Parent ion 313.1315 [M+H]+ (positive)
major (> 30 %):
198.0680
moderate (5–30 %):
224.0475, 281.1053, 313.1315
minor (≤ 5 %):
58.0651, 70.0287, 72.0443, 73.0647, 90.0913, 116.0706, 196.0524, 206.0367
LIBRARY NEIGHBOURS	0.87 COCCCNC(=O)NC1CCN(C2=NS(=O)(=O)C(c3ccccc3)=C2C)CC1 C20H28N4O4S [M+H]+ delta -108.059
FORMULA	C15H21ClN2O3
SMILES	COCC(C)NC(=O)N1CCOC(c2ccc(Cl)cc2)C1
INSTRUMENT	Orbitrap ID-X
COLLISION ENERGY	NCE 20%
